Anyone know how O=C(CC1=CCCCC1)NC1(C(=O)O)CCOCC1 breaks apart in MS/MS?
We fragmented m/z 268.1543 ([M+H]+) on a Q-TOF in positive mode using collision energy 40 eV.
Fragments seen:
peaks <- data.frame(mz = c(146.082, 100.076, 99.045, 95.086, 93.071, 82.066, 81.034, 70.066, 67.055),
  height = c(14, 68, 51, 100, 12, 4, 6, 2, 16),
  annotation = c("C6H12NO3+", "C5H10NO+", "C5H7O2+", "C7H11+", "C7H9+", "C5H8N+", "C5H5O+", "C4H8N+", "C5H7+"))
